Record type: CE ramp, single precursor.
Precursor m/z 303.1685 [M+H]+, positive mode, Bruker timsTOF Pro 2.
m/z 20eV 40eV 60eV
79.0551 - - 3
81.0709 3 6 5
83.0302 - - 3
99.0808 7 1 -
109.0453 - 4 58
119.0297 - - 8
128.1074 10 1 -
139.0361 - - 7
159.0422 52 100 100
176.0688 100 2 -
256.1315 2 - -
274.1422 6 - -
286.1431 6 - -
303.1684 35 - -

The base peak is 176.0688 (C8H9F3N+) when the collision energy is low and 159.0422 (C8H6F3+) when it is high.
Fragments: 176.0688 C8H9F3N+, 159.0422 C8H6F3+, 128.1074 C7H14NO+, 109.0453 C7H6F+
Formula: C15H21F3N2O
Smiles: CC(C)CC(CN)C(=O)NCc1ccc(C(F)(F)F)cc1
Name: 2-(aminomethyl)-4-methyl-N-{[4-(trifluoromethyl)phenyl]methyl}pentanamide
